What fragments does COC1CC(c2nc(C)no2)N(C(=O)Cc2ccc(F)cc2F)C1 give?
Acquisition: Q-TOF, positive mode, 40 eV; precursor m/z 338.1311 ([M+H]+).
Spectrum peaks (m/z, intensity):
m/z | 127.0363 | 100.0764 | 68.0501
Intensity | 100 | 83 | 14
CCS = 171.9
